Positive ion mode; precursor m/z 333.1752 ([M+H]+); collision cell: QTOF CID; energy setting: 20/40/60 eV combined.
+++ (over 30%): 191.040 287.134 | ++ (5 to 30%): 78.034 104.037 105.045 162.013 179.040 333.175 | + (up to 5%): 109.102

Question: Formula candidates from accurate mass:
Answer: C14H22F6N2 (-2.4 ppm), C17H24N4OS (+2.5 ppm), C19H22F2N2O (-6.3 ppm); 36 CHNOPSFCl formulas within 10 ppm
Question: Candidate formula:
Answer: C17H24N4OS
Question: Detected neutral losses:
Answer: C2H6O (ethanol) to 287.134
Question: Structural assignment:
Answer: CCOC(CCNc1nnc(-c2ccccn2)s1)C1CCCC1
